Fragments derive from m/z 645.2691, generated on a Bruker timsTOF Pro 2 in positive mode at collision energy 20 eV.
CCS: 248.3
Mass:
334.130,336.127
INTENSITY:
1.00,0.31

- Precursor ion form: [2M+Na]+
- Based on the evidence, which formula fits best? C15H22ClN3O2
